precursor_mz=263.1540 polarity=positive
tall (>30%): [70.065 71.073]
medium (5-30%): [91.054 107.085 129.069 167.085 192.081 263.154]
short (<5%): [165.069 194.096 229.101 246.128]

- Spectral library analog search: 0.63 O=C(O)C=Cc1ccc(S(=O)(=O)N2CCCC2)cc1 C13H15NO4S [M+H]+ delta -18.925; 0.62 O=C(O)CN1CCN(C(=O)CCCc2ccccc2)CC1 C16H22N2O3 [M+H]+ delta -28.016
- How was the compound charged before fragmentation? [M+H]+
- Monoisotopic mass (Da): 262.1470
- Formulas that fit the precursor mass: C10H19F5N2 (-0.4 ppm), C8H16F2N8 (+0.5 ppm), C18H18N2 (-1.0 ppm), C10H22N4O2S (+1.4 ppm)
- Provide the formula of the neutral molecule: C18H18N2
- What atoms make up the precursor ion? C18H19N2+
- Can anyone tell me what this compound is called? (S)-2,2-diphenyl-2-(pyrrolidin-3-yl)acetonitrile
- What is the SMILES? N#CC(c1ccccc1)(c1ccccc1)C1CCNC1
- Which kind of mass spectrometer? Orbitrap ID-X
- Collision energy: 45% (normalized)
